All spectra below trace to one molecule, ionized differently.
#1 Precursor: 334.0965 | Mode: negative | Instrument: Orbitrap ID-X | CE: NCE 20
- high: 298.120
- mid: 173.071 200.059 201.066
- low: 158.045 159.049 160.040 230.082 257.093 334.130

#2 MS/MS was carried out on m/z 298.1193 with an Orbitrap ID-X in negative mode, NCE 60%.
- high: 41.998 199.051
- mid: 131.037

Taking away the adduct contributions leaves 299.1271 from 334.0965 as [M+Cl]-; 299.1266 from 298.1193 as [M-H]-.
{"formula": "C16H17N3O3", "fragments": "from the [M+Cl]- precursor, 298.120 C16H16N3O3-, 257.093 C14H13N2O3-, 201.066 C11H9N2O2-, 173.071 C10H9N2O-, 160.040 C9H6NO2-", "smiles": "o1nc(C)c(NC(=O)C2CCNC(=O)C2)c1-c1ccccc1"}
